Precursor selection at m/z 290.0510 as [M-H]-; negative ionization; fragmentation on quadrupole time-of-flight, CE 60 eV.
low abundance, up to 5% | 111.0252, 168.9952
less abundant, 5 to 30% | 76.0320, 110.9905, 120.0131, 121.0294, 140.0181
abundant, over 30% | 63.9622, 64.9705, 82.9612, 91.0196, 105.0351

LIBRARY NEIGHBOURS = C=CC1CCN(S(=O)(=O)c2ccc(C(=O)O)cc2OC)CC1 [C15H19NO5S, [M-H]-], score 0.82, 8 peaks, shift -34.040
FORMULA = C11H14FNO5S
SMILES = COc1cc(C(=O)O)ccc1S(=O)(=O)N(C)CCF
